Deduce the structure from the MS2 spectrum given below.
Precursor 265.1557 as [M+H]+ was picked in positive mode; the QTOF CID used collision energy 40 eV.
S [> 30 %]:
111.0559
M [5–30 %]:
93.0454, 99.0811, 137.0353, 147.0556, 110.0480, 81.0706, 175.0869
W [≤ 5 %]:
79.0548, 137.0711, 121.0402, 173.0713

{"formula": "C14H20N2O3", "smiles": "CCOc1ncccc1NC(=O)C1CCCOC1C"}
